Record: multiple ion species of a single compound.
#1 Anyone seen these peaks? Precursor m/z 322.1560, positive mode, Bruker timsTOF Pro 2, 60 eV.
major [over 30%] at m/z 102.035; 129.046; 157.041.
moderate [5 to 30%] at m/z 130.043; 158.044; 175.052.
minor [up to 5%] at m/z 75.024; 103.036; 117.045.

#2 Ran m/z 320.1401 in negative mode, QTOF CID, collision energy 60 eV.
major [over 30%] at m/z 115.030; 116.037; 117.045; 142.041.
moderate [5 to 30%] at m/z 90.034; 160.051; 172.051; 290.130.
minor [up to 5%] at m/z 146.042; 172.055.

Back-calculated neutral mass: 321.1487 from 322.1560 as [M+H]+; 321.1474 from 320.1401 as [M-H]-.
formula	C19H19N3O2
fragments	from the [M+H]+ precursor, 175.052 C9H7N2O2+, 157.041 C9H5N2O+, 130.043 C7H4N3+, 129.046 C8H5N2+, 102.035 C7H4N+
smiles	O=C(c1cccc2[nH]c(CO)nc12)N1CCC(c2ccccc2)C1
